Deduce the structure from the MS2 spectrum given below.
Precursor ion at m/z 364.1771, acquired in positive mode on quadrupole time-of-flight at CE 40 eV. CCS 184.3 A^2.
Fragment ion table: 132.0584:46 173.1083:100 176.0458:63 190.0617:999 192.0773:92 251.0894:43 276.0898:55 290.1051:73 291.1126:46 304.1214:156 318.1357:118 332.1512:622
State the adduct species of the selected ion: [M+H]+. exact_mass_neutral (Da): 363.1695. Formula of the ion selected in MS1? C20H22N5O2+. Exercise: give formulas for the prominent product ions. 332.1512 C19H18N5O+; 304.1214 C17H14N5O+; 190.0617 C9H8N3O2+. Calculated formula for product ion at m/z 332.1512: C19H18N5O+. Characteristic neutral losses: CH4O (methanol) to 332.1512. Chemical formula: C20H21N5O2. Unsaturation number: 13. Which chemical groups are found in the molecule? amide; methoxy; aniline nitrogen; benzene ring; pyridine; pyrazole. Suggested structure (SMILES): COc1c(C(=O)N2CCN(C3CC3)c3ccccc32)cnc2c1cnn2C.
